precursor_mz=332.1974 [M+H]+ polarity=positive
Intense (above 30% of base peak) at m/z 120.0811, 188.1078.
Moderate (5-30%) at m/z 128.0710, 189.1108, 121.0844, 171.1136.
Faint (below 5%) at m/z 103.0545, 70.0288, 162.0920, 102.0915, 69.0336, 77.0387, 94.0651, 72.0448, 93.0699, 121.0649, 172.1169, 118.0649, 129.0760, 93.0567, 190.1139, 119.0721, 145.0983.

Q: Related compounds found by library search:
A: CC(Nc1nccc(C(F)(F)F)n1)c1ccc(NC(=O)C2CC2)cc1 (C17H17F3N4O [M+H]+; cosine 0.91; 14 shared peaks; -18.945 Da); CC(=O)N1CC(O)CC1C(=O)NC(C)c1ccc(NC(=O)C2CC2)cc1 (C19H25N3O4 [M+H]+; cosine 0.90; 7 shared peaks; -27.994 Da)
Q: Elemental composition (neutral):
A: C18H25N3O3
Q: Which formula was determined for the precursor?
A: C18H26N3O3+
Q: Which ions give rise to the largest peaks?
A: 188.1078 C12H14NO+; 171.1136 C8H15N2O2+; 128.0710 C6H10NO2+; 120.0811 C8H10N+; 103.0545 C8H7+
Q: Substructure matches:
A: amide; urea; benzene ring; morpholine
Q: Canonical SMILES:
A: C1CC1C(=O)Nc1ccc(C(C)NC(=O)N2CCOCC2C)cc1
Q: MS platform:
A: Bruker timsTOF Pro 2
Q: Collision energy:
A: stepped 20/40/60 eV
Q: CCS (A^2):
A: 190.1
